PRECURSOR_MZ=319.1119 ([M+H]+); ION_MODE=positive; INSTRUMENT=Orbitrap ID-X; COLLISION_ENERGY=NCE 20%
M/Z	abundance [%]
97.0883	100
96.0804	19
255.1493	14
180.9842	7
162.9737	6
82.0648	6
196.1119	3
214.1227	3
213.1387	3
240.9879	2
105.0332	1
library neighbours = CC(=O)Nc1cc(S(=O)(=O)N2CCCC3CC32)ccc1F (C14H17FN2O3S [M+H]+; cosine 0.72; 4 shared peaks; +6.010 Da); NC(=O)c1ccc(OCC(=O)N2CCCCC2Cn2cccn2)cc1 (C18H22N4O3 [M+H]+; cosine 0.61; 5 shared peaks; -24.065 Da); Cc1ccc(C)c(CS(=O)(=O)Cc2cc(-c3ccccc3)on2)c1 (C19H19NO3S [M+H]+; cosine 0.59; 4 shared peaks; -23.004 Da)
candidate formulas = C9H18N8OS2 (+0.4 ppm), C10H24Cl2N4OS (-0.5 ppm), C16H18N2O3S (+2.5 ppm); 30 CHNOPSFCl formulas within 5 ppm
formula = C16H18N2O3S
smiles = Cc1nc(S(=O)(=O)N2CCCC3CC32)c(-c2ccccc2)o1
